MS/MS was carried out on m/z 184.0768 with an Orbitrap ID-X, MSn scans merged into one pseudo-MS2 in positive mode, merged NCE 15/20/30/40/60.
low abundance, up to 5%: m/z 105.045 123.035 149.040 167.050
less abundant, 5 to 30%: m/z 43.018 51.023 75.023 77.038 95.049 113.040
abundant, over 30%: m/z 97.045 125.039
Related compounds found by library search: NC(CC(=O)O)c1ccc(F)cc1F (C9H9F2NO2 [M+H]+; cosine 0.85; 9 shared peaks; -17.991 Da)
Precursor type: [M+H]+
Assigned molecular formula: C9H10FNO2
Note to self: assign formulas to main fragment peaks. 97.045 C6H6F+, 77.038 C6H5+, 43.018 C2H3O+
Which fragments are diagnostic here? 77.038 = phenyl
Functional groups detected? carboxylic acid, primary amine, benzene ring, aryl fluoride
Any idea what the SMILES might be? NC(CC(=O)O)c1cccc(F)c1
